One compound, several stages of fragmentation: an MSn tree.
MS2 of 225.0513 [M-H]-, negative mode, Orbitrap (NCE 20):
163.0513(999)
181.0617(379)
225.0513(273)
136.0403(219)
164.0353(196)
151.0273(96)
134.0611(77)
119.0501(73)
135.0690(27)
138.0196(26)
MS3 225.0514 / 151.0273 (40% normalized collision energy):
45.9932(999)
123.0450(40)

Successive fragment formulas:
C9H9N2O5-, minus C2H4NO2 gives C7H5NO3-
{"formula": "C9H10N2O5", "smiles": "NC(Cc1ccc(O)c([N+](=O)[O-])c1)C(=O)O", "name": "3-Nitro-L-tyrosine"}
